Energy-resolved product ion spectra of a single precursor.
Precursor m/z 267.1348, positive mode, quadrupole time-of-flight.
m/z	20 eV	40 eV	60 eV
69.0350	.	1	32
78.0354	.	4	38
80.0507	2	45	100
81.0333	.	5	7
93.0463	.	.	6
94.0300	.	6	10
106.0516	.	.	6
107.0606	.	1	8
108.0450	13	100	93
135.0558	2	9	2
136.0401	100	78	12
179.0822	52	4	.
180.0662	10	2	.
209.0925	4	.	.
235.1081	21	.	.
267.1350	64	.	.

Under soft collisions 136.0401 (C7H6NO2+) leads; under hard collisions 80.0507 (C5H6N+) leads.
Adduct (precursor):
[M+H]+
What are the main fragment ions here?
235.1081 C12H15N2O3+, 179.0822 C9H11N2O2+, 136.0401 C7H6NO2+, 108.0450 C6H6NO+, 94.0300 C5H4NO+, 80.0507 C5H6N+, 78.0354 C5H4N+, 69.0350 C4H5O+
Top-ranked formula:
C13H18N2O4
Please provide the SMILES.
COCC1CN(C(=O)c2ncoc2C2CC2)CCO1
